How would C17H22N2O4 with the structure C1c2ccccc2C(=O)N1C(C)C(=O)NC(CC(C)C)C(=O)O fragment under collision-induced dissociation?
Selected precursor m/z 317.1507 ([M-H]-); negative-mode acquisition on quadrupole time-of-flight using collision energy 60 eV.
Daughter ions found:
# w, 0-5%
77.0388,131.0377,104.0497
# m, 5-30%
130.0864,102.0341,144.0457,105.0343,158.0611
# s, 30-100%
132.0454
Collision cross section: 183.5
